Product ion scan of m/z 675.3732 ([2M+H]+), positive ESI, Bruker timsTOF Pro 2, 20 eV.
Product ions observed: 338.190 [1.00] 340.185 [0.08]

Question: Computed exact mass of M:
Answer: 337.1824
Question: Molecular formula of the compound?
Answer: C17H27N3O2S
